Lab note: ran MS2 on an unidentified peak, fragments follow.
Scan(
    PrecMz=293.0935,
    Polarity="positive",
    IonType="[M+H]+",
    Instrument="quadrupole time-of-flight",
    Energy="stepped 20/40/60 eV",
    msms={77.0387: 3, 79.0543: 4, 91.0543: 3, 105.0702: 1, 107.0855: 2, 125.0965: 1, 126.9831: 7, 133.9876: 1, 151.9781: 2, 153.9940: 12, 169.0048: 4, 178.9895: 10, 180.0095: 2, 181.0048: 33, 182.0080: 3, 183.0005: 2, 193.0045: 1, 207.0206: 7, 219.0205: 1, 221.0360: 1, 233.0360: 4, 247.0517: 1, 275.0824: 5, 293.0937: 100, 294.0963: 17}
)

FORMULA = C12H15F3N2OS
SMILES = OC1(C2CCN(c3ncc(C(F)(F)F)s3)CC2)CC1
NAME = 1-{1-[5-(trifluoromethyl)-1,3-thiazol-2-yl]piperidin-4-yl}cyclopropan-1-ol
